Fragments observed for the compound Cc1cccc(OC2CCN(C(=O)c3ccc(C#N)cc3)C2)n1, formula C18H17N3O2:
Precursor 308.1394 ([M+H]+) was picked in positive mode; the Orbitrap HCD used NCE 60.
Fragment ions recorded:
mz=65.0383 int=2
mz=92.0491 int=8 (C6H6N+)
mz=102.0335 int=3 (C7H4N+)
mz=110.0597 int=63 (C6H8NO+)
mz=120.0440 int=14 (C7H6NO+)
mz=130.0285 int=100 (C8H4NO+)
mz=130.0391 int=30
